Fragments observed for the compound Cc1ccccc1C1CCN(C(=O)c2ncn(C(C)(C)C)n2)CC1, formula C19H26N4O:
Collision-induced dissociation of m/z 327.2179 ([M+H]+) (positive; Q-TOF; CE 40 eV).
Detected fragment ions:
84.0819:18 96.0205:31 105.0707:19 117.0706:7 125.0468:31 131.0862:26 144.0940:7 159.1177:44 174.0919:9 179.0936:29 202.1233:20 271.1557:100
CCS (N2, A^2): 187.1
